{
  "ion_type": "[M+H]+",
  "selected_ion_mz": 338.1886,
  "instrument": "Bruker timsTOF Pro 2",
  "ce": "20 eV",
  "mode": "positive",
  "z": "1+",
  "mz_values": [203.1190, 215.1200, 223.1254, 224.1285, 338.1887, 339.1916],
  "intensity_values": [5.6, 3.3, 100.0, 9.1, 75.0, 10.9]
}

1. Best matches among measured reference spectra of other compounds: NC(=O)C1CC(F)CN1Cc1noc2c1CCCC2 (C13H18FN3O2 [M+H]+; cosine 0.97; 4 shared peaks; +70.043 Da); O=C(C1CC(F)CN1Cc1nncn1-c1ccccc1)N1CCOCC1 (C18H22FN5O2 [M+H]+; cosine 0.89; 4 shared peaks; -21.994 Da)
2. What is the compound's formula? C17H24FN3O3
3. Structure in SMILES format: O=C(C1CC(F)CN1Cc1noc2c1CCCC2)N1CCOCC1
